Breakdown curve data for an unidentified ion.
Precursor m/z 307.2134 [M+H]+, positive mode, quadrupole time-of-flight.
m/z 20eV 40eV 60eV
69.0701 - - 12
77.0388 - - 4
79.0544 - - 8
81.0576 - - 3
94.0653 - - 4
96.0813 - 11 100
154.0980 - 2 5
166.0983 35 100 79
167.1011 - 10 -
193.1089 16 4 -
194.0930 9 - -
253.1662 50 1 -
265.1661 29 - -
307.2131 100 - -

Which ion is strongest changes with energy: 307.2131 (C16H27N4O2+) at the low end, 96.0813 (C6H10N+) at the high end.
formula	C16H26N4O2
smiles	CC(C)N(C(=O)Cn1nc2n(c1=O)CCCCC2)C1CCC1
